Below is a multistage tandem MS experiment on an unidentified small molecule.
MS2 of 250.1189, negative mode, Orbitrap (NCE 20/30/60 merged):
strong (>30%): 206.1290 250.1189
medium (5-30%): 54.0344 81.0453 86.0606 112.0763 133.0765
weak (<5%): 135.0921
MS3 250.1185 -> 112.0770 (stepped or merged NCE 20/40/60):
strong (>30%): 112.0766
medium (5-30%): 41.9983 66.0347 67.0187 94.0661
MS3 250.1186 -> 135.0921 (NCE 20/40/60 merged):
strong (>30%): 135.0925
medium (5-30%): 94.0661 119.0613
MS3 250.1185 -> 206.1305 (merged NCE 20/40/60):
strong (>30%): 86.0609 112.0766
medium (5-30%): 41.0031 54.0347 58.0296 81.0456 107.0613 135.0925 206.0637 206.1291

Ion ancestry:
C12H16N3O3- -(C6H6N2O2)-> C6H10NO-
C12H16N3O3- -(C4H5NO3)-> C8H11N2-
C12H16N3O3- -(CO2)-> C11H16N3O-
adduct: [M-H]-
formula: C12H17N3O3
smiles: CCN1C(=O)CCC(C(=O)O)C1c1cnn(C)c1
